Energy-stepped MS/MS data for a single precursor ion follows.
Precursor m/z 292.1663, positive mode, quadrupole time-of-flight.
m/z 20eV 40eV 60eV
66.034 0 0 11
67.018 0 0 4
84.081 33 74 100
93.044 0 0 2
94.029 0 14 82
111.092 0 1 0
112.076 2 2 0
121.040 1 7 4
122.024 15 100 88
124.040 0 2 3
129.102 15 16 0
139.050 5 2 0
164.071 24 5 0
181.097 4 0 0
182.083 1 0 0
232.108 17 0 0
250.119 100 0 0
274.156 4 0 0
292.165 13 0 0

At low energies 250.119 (C12H16N3O3+) dominates the spectrum; 84.081 (C5H10N+) does so at high energies.
{"adduct": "[M+H]+", "fragments": "250.119 C12H16N3O3+, 232.108 C12H14N3O2+, 164.071 C9H10NO2+, 129.102 C6H13N2O+, 122.024 C6H4NO2+, 94.029 C5H4NO+, 84.081 C5H10N+, 66.034 C4H4N+", "formula": "C15H21N3O3", "smiles": "CC(C)Oc1ncccc1C(=O)NC1CCCCNC1=O"}
